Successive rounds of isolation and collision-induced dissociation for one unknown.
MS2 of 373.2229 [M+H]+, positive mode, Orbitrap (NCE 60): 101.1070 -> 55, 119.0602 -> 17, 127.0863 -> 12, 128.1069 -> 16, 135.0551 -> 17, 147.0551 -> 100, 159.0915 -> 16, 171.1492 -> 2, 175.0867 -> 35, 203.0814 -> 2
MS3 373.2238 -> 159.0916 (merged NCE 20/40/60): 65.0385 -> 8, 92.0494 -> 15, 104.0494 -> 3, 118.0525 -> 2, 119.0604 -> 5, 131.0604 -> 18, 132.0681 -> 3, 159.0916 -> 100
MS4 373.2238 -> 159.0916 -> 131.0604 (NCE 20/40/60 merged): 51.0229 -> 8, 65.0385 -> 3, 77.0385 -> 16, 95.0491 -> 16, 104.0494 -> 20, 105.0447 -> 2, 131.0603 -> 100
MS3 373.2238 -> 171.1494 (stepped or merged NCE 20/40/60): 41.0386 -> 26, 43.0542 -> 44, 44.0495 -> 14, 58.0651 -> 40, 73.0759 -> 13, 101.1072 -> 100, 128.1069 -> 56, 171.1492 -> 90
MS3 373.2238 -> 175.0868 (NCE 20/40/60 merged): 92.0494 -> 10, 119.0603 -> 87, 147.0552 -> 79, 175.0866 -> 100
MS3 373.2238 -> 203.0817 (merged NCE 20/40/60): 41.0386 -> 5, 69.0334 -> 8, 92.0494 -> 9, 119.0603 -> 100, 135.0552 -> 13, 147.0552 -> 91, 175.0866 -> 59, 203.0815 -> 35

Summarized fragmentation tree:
C20H29N4O3+ -(C10H18N2O3)-> C10H11N2+ -(C2H4)-> C8H7N2+
C20H29N4O3+ -(C11H10N2O2)-> C9H19N2O+
C20H29N4O3+ -(C10H18N2O2)-> C10H11N2O+
C20H29N4O3+ -(C9H18N2O)-> C11H11N2O2+
1. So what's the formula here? C20H28N4O3
2. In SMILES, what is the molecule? CC(C)C(=O)N1CCCN(C(=O)Nc2ccccc2N2CCCC2=O)CC1
